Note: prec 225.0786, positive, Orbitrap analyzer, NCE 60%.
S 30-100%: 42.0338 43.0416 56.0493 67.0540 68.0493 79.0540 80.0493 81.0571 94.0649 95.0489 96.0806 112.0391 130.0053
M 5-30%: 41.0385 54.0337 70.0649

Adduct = [M+H]+
Formula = C11H13ClN2O
Smiles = Clc1ccc(OCC2CC3CC3N2)cn1
Name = Ropanicant
